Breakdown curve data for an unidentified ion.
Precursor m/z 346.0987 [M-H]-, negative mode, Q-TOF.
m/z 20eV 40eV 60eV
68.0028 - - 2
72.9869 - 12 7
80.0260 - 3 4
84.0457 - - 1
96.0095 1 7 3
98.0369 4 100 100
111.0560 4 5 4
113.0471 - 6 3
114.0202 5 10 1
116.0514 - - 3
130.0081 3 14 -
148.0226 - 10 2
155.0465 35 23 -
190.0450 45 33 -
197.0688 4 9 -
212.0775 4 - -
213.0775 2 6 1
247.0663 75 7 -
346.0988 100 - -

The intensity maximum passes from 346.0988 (C15H16N5O3S-) at low energy to 98.0369 (C3H4N3O-) at high energy.
fragments	247.0663 C11H11N4OS-; 190.0450 C9H8N3S-; 155.0465 C6H7N2O3-; 130.0081 C3H4N3OS-; 98.0369 C3H4N3O-
formula	C15H17N5O3S
smiles	CC(=O)NCC(=O)NCC(=O)Nc1nnc(Cc2ccccc2)s1
